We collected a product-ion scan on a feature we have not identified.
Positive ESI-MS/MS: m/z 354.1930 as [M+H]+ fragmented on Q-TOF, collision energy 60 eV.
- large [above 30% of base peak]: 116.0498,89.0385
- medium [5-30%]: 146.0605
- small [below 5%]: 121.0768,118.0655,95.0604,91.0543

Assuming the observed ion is [M+H]+, M is 354.1930 - 1.0073 = 353.1857 Da.
Of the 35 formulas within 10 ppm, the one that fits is C19H23N5O2 (+1.6 ppm, RDBE 11).
Assigned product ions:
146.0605 C9H8NO+, loss of C10H16N4O
118.0655 C8H8N+, loss of C11H16N4O2
116.0498 C8H6N+, loss of C11H18N4O2
95.0604 C5H7N2+, loss of C14H17N3O2
89.0385 C7H5+, loss of C12H19N5O2
Observed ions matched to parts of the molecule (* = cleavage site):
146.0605 *Cc1cc(C#N)ccc1OC
118.0655 *Cc1cc(C#N)ccc1*
116.0498 *Cc1cc(C#N)ccc1*
95.0604 *C(*)c1cnn(C)c1
Answer: C19H23N5O2, CNC(=O)C1CN(Cc2cc(C#N)ccc2OC)CC1c1cnn(C)c1
